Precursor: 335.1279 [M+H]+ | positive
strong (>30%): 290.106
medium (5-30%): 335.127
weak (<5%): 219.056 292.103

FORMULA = C16H19ClN4O2
PRECURSOR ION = C16H20ClN4O2+
FRAGMENTS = 290.106 C15H17ClN3O+
GROUPS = amide, tertiary amine, aniline nitrogen, nitrile, benzene ring, piperazine, aryl chloride
SMILES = N#Cc1c(Cl)cccc1N1CCN(C2(C(N)=O)CCOC2)CC1
INSTRUMENT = Bruker timsTOF Pro 2
COLLISION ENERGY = 20 eV
